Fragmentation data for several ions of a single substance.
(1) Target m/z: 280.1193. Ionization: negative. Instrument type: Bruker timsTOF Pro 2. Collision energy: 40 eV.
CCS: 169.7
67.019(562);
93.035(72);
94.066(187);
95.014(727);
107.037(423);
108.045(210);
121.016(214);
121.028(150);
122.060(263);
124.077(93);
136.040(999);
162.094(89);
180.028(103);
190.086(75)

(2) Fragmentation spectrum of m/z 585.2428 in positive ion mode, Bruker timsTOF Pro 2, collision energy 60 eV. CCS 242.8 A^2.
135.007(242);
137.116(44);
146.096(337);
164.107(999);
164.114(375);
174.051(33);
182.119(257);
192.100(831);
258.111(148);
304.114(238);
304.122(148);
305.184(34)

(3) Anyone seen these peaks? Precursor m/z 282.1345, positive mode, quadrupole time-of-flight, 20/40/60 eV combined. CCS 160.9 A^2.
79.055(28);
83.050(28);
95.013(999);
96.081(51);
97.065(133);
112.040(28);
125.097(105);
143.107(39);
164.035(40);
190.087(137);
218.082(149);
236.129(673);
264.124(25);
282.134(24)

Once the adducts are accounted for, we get 281.1266 from 280.1193 as [M-H]-, 281.1268 from 585.2428 as [2M+Na]+, 281.1272 from 282.1345 as [M+H]+.
Question: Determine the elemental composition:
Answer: C14H19NO5
Question: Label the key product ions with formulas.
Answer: from the [M+H]+ precursor, 236.129 C13H18NO3+; 218.082 C12H12NO3+; 190.087 C11H12NO2+; 97.065 C6H9O+; 95.013 C5H3O2+
Question: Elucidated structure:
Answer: CCOC1CC(NC(=O)c2ccco2)(C(=O)O)C1(C)C
Question: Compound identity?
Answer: 3-ethoxy-1-(furan-2-amido)-2,2-dimethylcyclobutane-1-carboxylic acid
